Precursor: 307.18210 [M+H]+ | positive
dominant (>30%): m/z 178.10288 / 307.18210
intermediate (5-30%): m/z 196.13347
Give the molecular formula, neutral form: C17H23FN2O2. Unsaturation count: 7. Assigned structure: O=C(NC1CCCN(c2ccccc2F)C1)C1CCOCC1. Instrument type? Orbitrap ID-X. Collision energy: 20% (normalized).
